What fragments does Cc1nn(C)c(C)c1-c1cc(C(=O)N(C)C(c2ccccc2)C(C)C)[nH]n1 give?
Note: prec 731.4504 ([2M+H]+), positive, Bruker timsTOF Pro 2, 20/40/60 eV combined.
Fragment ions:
|ProductMz|relative abundance|
|-----|-----|
|91.0546|41|
|105.0710|25|
|133.1014|144|
|203.0934|598|
|234.1365|788|
|366.2309|999|
